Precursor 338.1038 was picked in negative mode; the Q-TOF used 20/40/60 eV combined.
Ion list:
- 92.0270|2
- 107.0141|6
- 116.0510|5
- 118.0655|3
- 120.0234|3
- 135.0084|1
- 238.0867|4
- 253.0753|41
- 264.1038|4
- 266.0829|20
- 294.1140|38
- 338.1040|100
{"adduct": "[M-H]-", "precursor_ion": "C19H16NO5-", "formula": "C19H17NO5", "rdbe": "12", "groups": "carboxylic acid; amide; benzene ring", "name": "1-(3,4-dihydro-2H-1,5-benzodioxepine-7-carbonyl)-2,3-dihydro-1H-indole-5-carboxylic acid", "smiles": "O=C(O)c1ccc2c(c1)CCN2C(=O)c1ccc2c(c1)OCCCO2"}
